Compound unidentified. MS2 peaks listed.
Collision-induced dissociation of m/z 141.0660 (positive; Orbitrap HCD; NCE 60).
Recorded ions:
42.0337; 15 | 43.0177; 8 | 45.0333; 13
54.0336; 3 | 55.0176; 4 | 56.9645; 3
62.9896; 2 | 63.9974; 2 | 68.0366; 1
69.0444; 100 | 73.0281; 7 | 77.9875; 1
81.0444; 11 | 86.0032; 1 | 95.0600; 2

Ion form [M+H]+; neutral M computed as 141.0660 - 1.0073 = 140.0587.
Candidate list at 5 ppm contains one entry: C6H8N2O2 (+1.0 ppm, RDBE 4).
Identify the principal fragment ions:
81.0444 C4H5N2+, loss of acetic acid (C2H4O2)
73.0281 C3H5O2+, loss of C3H4N2
69.0444 C3H5N2+, loss of C3H4O2
55.0176 C3H3O+, loss of C3H6N2O
45.0333 C2H5O+, loss of C4H4N2O
43.0177 C2H3O+, loss of C4H6N2O
Product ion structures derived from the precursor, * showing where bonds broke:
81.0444 *Cn1ccnc1
73.0281 *CCC(=O)O
69.0444 *n1ccnc1
55.0176 *CCC(*)=O
What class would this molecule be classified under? Organoheterocyclic compounds > Azoles
Formula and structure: C6H8N2O2; O=C(O)CCn1ccnc1
